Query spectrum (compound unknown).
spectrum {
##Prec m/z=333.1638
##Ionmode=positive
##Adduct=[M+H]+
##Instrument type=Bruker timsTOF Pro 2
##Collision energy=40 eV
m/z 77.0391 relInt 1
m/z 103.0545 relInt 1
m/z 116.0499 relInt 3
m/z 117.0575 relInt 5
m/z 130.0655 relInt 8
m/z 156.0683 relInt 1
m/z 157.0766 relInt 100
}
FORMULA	C18H24N2O2S
SMILES	O=S(=O)(CCCC1CCCC1)Cc1ccn(-c2ccccc2)n1
NAME	3-[(3-cyclopentylpropanesulfonyl)methyl]-1-phenyl-1H-pyrazole
